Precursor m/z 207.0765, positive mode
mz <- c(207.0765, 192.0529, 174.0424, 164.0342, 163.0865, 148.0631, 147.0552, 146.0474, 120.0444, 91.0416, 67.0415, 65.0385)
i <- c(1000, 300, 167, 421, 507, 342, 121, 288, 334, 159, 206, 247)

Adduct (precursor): [M+H]+. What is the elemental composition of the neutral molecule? C10H10N2O3. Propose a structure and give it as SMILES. CN(C)c1nc2cccc(C(=O)O)c2o1. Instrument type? Orbitrap ID-X, MSn scans merged into one pseudo-MS2. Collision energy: merged NCE 20/40/45/60.
